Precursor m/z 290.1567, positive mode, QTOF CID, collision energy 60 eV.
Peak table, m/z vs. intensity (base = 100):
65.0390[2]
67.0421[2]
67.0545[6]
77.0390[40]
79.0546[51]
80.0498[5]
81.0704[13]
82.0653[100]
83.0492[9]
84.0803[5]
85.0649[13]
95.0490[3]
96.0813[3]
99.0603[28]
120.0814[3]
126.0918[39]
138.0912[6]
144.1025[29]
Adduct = [M+H]+
Formula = C14H21F2NO3
Smiles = O=C(O)CC1CCN(C(=O)C2CCC(F)(F)CC2)CC1
